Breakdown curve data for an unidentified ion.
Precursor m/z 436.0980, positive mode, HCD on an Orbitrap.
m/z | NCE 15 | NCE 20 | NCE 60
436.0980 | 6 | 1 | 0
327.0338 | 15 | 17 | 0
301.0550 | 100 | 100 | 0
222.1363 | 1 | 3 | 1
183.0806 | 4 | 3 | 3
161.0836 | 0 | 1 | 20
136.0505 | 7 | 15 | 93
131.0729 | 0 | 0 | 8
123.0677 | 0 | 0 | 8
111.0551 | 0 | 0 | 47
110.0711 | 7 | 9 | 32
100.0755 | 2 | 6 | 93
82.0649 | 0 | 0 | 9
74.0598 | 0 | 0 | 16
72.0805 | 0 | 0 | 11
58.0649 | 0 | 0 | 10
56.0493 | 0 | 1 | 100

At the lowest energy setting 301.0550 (C12H18BrN2O2+) is the base peak; at the highest, 56.0493 (C3H6N+) is.
{"adduct": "[M+H]+", "fragments": "327.0338 C13H16BrN2O3+, 301.0550 C12H18BrN2O2+, 136.0505 C6H6N3O+, 110.0711 C5H8N3+, 100.0755 C5H10NO+, 74.0598 C3H8NO+, 72.0805 C4H10N+, 56.0493 C3H6N+", "formula": "C18H22BrN5O3", "smiles": "Cc1cnc(NC(=O)Nc2cc(Br)c(C)cc2OCC2CNCCO2)cn1", "name": "Rabusertib"}
